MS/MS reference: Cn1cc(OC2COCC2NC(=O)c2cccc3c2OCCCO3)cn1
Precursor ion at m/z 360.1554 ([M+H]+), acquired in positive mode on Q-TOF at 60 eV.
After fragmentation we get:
M 5-30%: m/z 137.024 [C7H5O3+] 121.029 [C7H5O2+] 108.021 107.013 [C6H3O2+] 103.055 [C8H7+]
S >30%: m/z 177.055 [C10H9O3+] 149.024 [C8H5O3+] 136.016
Ion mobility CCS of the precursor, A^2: 177.8
